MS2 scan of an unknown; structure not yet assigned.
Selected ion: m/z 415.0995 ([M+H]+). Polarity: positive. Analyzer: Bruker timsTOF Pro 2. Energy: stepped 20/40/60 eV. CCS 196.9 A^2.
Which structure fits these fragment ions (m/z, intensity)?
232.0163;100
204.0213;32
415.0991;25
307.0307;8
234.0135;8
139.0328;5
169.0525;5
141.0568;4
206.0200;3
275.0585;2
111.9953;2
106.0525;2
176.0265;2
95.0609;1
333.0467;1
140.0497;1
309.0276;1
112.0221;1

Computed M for [M+H]+: 415.0995 - 1.0073 = 414.0922
Of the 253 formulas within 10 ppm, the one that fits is C20H19ClN4O2S (+1.2 ppm, RDBE 13).
What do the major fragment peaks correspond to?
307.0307 C14H12ClN2O2S+, loss of C6H8N2
232.0163 C12H7ClNO2+, loss of C8H13N3S
204.0213 C11H7ClNO+, loss of C9H13N3OS
139.0328 C6H7N2S+, loss of C14H13ClN2O2
Substructures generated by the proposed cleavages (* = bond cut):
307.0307 *SCCN(*)C(=O)c1ccc(Oc2ccc(Cl)cn2)cc1
232.0163 *C(=O)c1ccc(Oc2ccc(Cl)cn2)cc1
204.0213 *c1ccc(Oc2ccc(Cl)cn2)cc1
139.0328 *SCC(*)c1cnn(C)c1
Pretty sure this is 4-{4-[(5-chloropyridin-2-yl)oxy]benzoyl}-3-(1-methyl-1H-pyrazol-4-yl)thiomorpholine, C20H19ClN4O2S, SMILES Cn1cc(C2CSCCN2C(=O)c2ccc(Oc3ccc(Cl)cn3)cc2)cn1.
